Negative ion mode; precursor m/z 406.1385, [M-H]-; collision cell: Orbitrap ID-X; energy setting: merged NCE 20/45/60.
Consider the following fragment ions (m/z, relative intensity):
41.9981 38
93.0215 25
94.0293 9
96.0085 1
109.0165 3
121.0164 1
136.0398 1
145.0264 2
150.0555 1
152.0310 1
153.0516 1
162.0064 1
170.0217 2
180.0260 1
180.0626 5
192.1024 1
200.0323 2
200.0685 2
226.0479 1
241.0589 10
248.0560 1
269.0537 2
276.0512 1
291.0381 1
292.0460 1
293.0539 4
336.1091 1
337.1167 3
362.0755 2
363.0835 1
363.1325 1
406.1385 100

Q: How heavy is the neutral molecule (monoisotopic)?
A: 407.1457
Q: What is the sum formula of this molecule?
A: C20H20F3N3O3
Q: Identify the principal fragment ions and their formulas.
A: 241.0589 C11H8F3N2O-; 180.0626 C10H8F2N-; 94.0293 C5H4NO-; 93.0215 C5H3NO-; 41.9981 CNO-
Q: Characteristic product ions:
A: 41.9981 = cyanate
Q: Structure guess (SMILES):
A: CC(C)Oc1cncc(C(=O)N2CCNC(=O)C2c2ccc(C(F)(F)F)cc2)c1
